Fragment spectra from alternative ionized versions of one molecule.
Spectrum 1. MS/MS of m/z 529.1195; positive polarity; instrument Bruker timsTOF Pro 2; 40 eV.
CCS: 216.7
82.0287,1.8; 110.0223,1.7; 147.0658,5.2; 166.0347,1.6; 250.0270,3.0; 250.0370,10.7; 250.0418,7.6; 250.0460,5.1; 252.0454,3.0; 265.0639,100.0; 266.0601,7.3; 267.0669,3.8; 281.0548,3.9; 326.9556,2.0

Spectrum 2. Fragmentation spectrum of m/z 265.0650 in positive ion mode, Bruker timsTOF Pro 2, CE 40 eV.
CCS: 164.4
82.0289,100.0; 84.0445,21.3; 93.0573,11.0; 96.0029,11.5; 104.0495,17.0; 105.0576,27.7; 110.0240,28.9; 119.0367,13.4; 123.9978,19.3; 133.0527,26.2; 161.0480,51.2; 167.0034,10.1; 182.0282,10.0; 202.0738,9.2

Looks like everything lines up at 264.0561 from 529.1195 as [2M+H]+, 264.0577 from 265.0650 as [M+H]+ neutral.
Write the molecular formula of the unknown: C12H12N2O3S
Annotated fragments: from the [M+H]+ precursor, 123.9978 C6H4OS+; 110.0240 C5H4NO2+; 104.0495 C7H6N+; 84.0445 C4H6NO+; 82.0289 C4H4NO+
Give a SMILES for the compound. Cc1cc(C(=O)Nc2cccc(S(C)=O)c2)on1
